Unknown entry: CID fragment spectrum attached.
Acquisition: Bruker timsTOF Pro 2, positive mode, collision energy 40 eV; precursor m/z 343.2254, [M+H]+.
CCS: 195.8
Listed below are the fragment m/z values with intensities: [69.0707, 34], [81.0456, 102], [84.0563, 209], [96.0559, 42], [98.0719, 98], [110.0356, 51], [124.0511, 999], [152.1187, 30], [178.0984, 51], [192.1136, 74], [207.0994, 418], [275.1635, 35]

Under [M+H]+, neutral M equals 343.2254 - 1.0073 = 342.2181 Da.
Elemental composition C18H26N6O (+3.8 ppm, RDBE 9), picked from 24 formulas within 10 ppm.
The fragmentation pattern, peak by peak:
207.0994 C8H11N6O+, loss of C10H16
124.0511 C5H6N3O+, loss of C13H21N3
98.0719 C4H8N3+, loss of C14H19N3O
84.0563 C3H6N3+, loss of C15H21N3O
81.0456 C4H5N2+, loss of C14H22N4O
Structure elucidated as Cc1c(NC(=O)Nc2cnn(C(C)C3CC3)c2)cnn1C1CCCC1; its formula is C18H26N6O.
